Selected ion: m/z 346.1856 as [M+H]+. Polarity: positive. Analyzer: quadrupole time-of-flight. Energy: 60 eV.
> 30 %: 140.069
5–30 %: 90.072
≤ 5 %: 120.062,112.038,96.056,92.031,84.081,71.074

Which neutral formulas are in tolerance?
C15H22F3N5O (+2.0 ppm), C13H28FNO8 (-4.6 ppm), C11H29Cl2N7O (-7.9 ppm), C15H28ClN5S (+8.5 ppm); 38 CHNOPSFCl formulas within 10 ppm
Deduce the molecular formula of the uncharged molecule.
C15H22F3N5O
Assign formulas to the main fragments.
140.069 C5H9F3N+
Neutral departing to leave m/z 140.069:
C10H14N4O
Output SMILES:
C1(Nc2cccnn2)CCN(C(=O)C(C)N(C)CC(F)(F)F)CC1
